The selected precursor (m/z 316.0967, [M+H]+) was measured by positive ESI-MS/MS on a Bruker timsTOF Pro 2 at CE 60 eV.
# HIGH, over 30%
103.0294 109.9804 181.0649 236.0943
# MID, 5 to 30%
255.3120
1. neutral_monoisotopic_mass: 315.0887
2. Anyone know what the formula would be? C15H14ClN5O
3. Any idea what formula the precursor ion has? C15H15ClN5O+
4. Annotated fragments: 109.9804 C5HClN+, 103.0294 C6H3N2+
5. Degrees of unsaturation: 11
6. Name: 5-chloro-6-[3-(3-cyclopropyl-1,2,4-oxadiazol-5-yl)pyrrolidin-1-yl]pyridine-3-carbonitrile
7. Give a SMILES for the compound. N#Cc1cnc(N2CCC(c3nc(C4CC4)no3)C2)c(Cl)c1
